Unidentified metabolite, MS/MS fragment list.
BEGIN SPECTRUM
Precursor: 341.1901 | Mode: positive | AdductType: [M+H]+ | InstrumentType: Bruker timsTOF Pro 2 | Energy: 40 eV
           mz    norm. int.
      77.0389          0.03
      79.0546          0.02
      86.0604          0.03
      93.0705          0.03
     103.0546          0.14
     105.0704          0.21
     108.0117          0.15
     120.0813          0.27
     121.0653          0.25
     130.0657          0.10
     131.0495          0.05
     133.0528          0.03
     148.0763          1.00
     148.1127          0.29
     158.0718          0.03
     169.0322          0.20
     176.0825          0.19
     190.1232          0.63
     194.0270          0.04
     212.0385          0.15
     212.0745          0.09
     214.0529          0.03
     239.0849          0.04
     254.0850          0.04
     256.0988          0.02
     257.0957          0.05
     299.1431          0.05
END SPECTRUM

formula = C17H28N2O3S
smiles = CC(C(=O)N(C(C)C)C(C)C)c1ccc(S(=O)(=O)N(C)C)cc1
